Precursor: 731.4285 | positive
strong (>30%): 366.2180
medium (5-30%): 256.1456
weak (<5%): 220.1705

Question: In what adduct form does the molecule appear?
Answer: [2M+H]+
Question: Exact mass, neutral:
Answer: 365.2103
Question: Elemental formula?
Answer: C22H27N3O2
Question: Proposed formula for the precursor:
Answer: C44H55N6O4+
Question: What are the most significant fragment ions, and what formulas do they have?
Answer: 366.2180 C22H28N3O2+, 256.1456 C15H18N3O+
Question: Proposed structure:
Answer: O=C(CC1CCCC1)N1CC2CCCC2(c2nc(-c3ccccc3)no2)C1
Question: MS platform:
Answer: Bruker timsTOF Pro 2
Question: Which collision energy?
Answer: 40 eV
Question: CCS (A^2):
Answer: 273.5
